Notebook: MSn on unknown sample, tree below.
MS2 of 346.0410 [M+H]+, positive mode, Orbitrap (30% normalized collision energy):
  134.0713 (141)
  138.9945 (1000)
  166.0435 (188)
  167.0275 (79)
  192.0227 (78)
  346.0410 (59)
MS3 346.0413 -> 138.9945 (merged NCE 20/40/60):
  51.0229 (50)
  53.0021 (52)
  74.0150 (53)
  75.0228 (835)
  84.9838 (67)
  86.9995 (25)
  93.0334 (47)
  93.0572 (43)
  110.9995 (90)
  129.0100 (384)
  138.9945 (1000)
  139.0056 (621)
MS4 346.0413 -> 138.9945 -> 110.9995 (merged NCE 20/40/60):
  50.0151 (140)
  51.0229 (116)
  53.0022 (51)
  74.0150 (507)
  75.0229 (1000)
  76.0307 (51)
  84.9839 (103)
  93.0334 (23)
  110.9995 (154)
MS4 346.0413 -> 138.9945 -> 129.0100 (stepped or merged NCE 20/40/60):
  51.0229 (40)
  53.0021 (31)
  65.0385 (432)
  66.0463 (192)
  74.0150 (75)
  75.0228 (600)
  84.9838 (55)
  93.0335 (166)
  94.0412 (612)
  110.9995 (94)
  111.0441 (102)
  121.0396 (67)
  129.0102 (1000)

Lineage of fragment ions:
C16H13ClN3O2S+ -(C9H9N3OS)-> C7H4ClO+ -(CO)-> C6H4Cl+
- Determine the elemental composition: C16H12ClN3O2S
- Connectivity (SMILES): c1cc(C(=O)CSc2nc(=O)n3ccc(C)cc3n2)ccc1Cl
